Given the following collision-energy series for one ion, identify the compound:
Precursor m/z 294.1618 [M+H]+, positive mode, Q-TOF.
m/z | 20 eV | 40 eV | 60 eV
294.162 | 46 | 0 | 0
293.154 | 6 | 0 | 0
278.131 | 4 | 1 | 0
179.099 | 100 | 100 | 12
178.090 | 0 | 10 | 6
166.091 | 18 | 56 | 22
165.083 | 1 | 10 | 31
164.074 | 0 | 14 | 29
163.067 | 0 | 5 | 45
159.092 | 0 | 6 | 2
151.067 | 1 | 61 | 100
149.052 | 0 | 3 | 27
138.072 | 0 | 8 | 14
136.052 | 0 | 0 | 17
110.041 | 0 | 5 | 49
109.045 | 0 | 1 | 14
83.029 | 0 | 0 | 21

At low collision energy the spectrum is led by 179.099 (C10H12FN2+); at high energy, 151.067 (C8H8FN2+) takes over.
{"fragments": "179.099 C10H12FN2+; 166.091 C9H11FN2+; 165.083 C9H10FN2+; 164.074 C9H9FN2+; 163.067 C9H8FN2+; 151.067 C8H8FN2+; 149.052 C8H6FN2+; 138.072 C8H9FN+", "formula": "C15H20FN3O2", "smiles": "CN1CCN(CC(=O)N2CCOCC2)c2cc(F)ccc21"}
